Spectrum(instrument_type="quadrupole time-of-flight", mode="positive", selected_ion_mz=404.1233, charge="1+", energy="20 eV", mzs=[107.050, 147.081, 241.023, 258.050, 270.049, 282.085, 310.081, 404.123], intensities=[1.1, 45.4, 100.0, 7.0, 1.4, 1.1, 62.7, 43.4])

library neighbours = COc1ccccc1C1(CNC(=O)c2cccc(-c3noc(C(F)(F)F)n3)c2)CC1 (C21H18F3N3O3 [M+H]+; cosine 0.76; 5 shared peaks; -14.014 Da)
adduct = [M+H]+
candidate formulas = C14H18F5N3O5 (-1.6 ppm), C20H16F3N3O3 (+4.1 ppm), C28H18ClN (+8.1 ppm), C13H19F5N5O2P (-9.0 ppm); 163 CHNOPSFCl formulas within 10 ppm
formula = C20H16F3N3O3
fragments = 310.081 C14H11F3N3O2+, 258.050 C10H7F3N3O2+, 241.023 C10H4F3N2O2+, 147.081 C10H11O+
smiles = O=C(c1cccc(-c2noc(C(F)(F)F)n2)c1)N1CCCC1c1ccc(O)cc1
